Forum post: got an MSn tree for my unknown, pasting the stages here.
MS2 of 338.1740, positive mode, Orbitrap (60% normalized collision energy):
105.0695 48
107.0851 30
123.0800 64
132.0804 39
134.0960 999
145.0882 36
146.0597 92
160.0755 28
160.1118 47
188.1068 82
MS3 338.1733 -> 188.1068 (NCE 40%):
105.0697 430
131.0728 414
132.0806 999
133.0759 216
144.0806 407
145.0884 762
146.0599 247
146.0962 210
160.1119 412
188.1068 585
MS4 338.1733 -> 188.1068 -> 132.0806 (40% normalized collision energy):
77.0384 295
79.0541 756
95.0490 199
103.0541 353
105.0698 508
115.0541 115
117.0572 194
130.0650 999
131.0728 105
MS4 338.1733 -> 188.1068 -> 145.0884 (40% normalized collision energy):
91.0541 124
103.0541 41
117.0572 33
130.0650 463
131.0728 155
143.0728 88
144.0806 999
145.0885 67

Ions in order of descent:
C21H24NO3+ -(C9H10O2)-> C12H14NO+ -(C3H4O)-> C9H10N+
C21H24NO3+ -(C9H10O2)-> C12H14NO+ -(C2H3O)-> C10H11N+
{"adduct": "[M+H]+", "formula": "C21H23NO3", "smiles": "Cc1ccc(OC(=O)C2CC(=O)N(c3ccc(C)c(C)c3)C2)cc1C"}
